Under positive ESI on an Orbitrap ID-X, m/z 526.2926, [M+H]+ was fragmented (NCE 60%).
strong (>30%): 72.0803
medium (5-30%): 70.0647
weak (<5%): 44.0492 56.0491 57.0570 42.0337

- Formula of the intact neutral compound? C30H35N7O2
- Common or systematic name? Almonertinib
- Can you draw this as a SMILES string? C=CC(=O)Nc1cc(Nc2nccc(-c3cn(C4CC4)c4ccccc34)n2)c(OC)cc1N(C)CCN(C)C
